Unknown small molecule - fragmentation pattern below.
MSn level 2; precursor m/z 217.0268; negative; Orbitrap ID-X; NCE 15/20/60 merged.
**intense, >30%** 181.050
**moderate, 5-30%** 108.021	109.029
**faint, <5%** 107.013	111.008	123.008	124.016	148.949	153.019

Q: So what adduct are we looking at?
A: [M+Cl]-
Q: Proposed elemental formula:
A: C9H10O4
Q: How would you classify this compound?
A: Benzenoids > Benzene and substituted derivatives > Benzoic acids and derivatives
Q: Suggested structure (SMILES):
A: CCOC(=O)c1ccc(O)c(O)c1
Q: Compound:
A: Ethyl 3,4-dihydroxybenzoate
